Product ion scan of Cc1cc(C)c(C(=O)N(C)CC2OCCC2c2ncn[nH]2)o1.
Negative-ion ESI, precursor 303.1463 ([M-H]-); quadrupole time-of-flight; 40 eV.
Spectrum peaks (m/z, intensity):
- over 30%: 95.050; 120.057
- 5 to 30%: 152.072; 181.109; 135.069; 122.072; 107.047
- up to 5%: 93.034
